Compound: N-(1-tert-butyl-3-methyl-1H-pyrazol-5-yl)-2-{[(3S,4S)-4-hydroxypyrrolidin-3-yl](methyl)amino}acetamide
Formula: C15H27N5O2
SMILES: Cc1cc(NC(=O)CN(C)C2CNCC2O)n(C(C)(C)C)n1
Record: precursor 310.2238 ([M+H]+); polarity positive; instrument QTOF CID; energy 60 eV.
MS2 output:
68.0498 <51>,
70.0652 <11>,
72.0817 <56>,
81.0452 <11>,
82.0652 <17>,
84.0451 <60>,
85.0757 <40>,
86.0603 <37>,
86.0831 <11>,
98.0721 <100>,
100.0766 <93>,
110.0722 <31>
Ion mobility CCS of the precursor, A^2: 179.9
